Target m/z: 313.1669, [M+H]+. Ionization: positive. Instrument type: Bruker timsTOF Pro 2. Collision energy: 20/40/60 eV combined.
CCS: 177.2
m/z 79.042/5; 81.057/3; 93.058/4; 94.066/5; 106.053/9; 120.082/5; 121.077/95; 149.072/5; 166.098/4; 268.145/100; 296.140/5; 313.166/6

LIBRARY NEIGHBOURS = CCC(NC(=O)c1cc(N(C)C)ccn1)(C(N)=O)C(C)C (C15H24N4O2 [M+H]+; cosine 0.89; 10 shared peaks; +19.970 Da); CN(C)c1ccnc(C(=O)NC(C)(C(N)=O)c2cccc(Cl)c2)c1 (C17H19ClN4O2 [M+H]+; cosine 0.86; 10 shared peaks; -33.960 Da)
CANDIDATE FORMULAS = C10H20N10S (+1.0 ppm), C17H20N4O2 (+3.2 ppm), C17H28OS2 (+4.7 ppm); 31 CHNOPSFCl formulas within 10 ppm
FORMULA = C17H20N4O2
FRAGMENTS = 296.140 C17H18N3O2+; 268.145 C16H18N3O+; 166.098 C8H12N3O+; 149.072 C8H9N2O+; 121.077 C7H9N2+; 120.082 C8H10N+; 106.053 C6H6N2+; 79.042 C5H5N+
RDBE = 10
SMILES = CN(C)c1ccnc(C(=O)NC(C)(C(N)=O)c2ccccc2)c1
